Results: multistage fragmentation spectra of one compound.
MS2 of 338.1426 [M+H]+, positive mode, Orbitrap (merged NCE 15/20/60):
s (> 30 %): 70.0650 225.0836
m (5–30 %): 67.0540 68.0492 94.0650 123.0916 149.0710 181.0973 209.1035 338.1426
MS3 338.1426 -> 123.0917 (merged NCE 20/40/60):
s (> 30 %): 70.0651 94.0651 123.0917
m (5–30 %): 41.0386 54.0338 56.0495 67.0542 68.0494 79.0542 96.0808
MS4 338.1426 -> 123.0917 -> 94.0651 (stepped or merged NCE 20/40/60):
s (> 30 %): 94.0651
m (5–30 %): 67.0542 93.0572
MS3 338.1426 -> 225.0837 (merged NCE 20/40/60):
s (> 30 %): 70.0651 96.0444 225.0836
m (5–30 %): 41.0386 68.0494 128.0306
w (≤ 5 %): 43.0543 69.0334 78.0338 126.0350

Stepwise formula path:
C15H18F2N5O2+ -(C4H7N3O)-> C11H11F2N2O+
FORMULA	C15H17F2N5O2
SMILES	COCc1cn(C2CCN(C(=O)Nc3c(F)cccc3F)C2)nn1
